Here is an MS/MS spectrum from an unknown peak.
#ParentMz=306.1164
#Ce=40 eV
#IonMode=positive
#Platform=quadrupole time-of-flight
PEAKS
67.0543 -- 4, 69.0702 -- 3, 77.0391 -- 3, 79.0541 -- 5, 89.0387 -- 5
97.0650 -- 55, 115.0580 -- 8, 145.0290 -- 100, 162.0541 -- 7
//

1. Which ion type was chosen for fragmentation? [M+H]+
2. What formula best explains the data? C16H19NO3S
3. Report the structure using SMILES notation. CSC1(CNC(=O)c2cc3ccccc3o2)CCOCC1
